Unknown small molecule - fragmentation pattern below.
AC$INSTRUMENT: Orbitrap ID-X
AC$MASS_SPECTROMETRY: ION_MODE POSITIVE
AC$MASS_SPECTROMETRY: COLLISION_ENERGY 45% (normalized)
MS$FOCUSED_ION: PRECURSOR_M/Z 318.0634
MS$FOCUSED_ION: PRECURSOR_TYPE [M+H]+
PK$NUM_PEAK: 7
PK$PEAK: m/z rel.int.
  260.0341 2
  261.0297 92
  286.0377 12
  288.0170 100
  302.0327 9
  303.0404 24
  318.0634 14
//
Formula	C15H12ClN3O3
Smiles	COc1c(Cl)cc(-c2nc3ncccc3o2)cc1NC(C)=O
